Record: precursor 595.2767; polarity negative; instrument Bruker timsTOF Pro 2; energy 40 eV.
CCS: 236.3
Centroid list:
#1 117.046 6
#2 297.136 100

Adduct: [2M-H]-. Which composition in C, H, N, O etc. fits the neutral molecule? C16H18N4O2. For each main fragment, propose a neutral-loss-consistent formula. 297.136 C16H17N4O2-, 117.046 C7H5N2-. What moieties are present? amide, lactam, pyridine. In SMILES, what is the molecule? O=C1CCC(NC(=O)c2cc3cccnc3[nH]2)C(C2CC2)N1. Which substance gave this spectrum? N-[(2S,3R)-2-cyclopropyl-6-oxopiperidin-3-yl]-1H-pyrrolo[2,3-b]pyridine-2-carboxamide.
